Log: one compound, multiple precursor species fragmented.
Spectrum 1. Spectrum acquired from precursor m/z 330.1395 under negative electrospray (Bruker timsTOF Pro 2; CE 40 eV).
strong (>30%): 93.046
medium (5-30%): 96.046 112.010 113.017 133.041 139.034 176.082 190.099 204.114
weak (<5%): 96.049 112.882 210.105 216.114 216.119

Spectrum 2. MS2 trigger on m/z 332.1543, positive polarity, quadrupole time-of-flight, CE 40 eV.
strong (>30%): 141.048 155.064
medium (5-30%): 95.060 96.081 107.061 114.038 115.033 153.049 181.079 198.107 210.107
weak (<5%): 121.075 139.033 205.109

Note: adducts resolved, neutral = 331.1468 from 330.1395 as [M-H]-, 331.1470 from 332.1543 as [M+H]+.
formula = C16H21N5OS
fragments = from the [M+H]+ precursor, 210.107 C10H16N3S+, 155.064 C7H11N2S+, 141.048 C6H9N2S+, 115.033 C4H7N2S+, 96.081 C6H10N+
smiles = Cc1csc(N2CCN(CC(=O)Nc3cccnc3)CC2C)n1
name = 2-[3-methyl-4-(4-methyl-1,3-thiazol-2-yl)piperazin-1-yl]-N-(pyridin-3-yl)acetamide
